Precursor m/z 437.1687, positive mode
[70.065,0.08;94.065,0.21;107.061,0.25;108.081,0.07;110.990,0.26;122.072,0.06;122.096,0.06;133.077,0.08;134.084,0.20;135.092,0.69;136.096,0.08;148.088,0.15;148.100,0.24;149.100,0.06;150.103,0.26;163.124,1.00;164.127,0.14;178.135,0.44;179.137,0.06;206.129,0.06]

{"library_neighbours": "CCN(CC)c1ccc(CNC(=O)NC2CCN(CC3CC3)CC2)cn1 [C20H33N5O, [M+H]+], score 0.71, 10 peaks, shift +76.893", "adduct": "[M+H]+", "formula": "C20H28N4O3S2", "precursor_ion": "C20H29N4O3S2+", "fragments": "178.135 C10H16N3+, 163.124 C10H15N2+, 150.103 C8H12N3+, 148.100 C9H12N2+, 135.092 C8H11N2+, 110.990 C5H3OS+, 107.061 C6H7N2+, 94.065 C6H8N+", "smiles": "CCN(CC)c1ccc(CNC(=O)c2sccc2S(=O)(=O)N2CCCCC2)cn1", "name": "N-{[6-(diethylamino)pyridin-3-yl]methyl}-3-(piperidine-1-sulfonyl)thiophene-2-carboxamide", "instrument": "Bruker timsTOF Pro 2", "collision_energy": "60 eV", "ccs": "204.0"}
